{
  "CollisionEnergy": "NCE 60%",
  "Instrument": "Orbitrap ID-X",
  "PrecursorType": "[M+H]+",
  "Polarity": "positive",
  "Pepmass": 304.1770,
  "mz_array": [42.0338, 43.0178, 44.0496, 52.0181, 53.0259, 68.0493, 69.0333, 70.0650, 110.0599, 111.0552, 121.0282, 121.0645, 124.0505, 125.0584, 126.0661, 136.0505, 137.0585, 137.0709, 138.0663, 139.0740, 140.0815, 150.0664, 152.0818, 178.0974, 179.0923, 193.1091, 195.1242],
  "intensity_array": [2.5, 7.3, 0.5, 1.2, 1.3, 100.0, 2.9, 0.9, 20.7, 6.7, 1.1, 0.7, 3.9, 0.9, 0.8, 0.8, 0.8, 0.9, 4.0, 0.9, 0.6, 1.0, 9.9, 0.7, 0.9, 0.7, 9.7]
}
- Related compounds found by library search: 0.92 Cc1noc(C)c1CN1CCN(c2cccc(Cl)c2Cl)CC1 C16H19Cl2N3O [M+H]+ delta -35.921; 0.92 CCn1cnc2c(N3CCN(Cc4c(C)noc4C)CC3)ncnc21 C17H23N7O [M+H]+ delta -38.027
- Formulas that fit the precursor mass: C15H21N5O2 (+0.7 ppm), C15H29NOS2 (+2.2 ppm), C12H22FN5O3 (-3.1 ppm), C10H22ClN9 (+3.5 ppm); 9 CHNOPSFCl formulas within 5 ppm
- Elemental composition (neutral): C15H21N5O2
- Structure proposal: COc1cc(N2CCN(Cc3c(C)noc3C)CC2)ncn1
- Can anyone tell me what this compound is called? 4-{4-[(3,5-dimethyl-1,2-oxazol-4-yl)methyl]piperazin-1-yl}-6-methoxypyrimidine
